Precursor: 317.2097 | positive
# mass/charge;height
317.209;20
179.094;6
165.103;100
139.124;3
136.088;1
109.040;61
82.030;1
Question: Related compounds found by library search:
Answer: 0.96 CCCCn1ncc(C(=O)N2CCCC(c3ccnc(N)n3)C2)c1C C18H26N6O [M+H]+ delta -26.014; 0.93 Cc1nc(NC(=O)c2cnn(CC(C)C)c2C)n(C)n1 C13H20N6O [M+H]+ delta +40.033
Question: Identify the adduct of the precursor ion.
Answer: [M+H]+
Question: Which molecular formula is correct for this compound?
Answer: C16H24N6O
Question: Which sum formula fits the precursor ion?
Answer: C16H25N6O+
Question: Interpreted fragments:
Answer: 179.094 C8H11N4O+; 165.103 C9H13N2O+; 109.040 C5H5N2O+
Question: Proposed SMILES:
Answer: CCCCn1cc(C(=O)N2CCCC2c2n[nH]c(C)n2)c(C)n1
Question: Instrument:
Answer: Bruker timsTOF Pro 2
Question: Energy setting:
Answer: stepped 20/40/60 eV
